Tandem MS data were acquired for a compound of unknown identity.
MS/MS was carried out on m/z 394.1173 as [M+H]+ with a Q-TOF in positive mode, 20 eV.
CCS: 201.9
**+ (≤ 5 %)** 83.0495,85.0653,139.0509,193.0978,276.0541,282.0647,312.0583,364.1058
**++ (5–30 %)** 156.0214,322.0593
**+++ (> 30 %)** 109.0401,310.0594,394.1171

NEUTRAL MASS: 393.1091
FORMULA: C18H20ClN3O5
RDBE: 10
GROUPS: carboxylic acid; amide; benzene ring; pyrazole; aryl chloride
SMILES: Cc1cc(C(=O)Nc2ccc(OCC(=O)O)c(Cl)c2)n(C2CCOCC2)n1
NAME: 2-{2-chloro-4-[3-methyl-1-(oxan-4-yl)-1H-pyrazole-5-amido]phenoxy}acetic acid
